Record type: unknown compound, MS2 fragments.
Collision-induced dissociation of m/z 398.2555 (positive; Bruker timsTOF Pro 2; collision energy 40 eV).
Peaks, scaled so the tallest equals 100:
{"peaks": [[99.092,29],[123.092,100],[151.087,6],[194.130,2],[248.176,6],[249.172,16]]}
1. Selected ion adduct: [M+H]+
2. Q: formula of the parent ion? C22H32N5O2+
3. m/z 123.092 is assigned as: C7H11N2+
4. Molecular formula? C22H31N5O2
5. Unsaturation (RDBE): 10
6. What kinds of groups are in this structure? amide, tertiary amine, benzene ring, piperazine, pyrazole
7. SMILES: Cc1cccc(NC(=O)CN2CCN(C(=O)Cc3c(C)nn(C)c3C)CC2)c1C
